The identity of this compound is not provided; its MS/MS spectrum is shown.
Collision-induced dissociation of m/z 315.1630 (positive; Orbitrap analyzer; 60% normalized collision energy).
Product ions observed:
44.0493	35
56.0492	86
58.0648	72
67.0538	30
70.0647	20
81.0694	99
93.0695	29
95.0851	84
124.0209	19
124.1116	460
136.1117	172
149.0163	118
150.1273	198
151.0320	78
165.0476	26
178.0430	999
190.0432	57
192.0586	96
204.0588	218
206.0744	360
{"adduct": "[M+H]+", "formula": "C17H22N4S", "smiles": "Cc1csc2c(N3CC(N4CC5CCCC5C4)C3)ncnc12", "name": "1-{7-methylthieno[3,2-d]pyrimidin-4-yl}-3-{octahydrocyclopenta[c]pyrrol-2-yl}azetidine"}
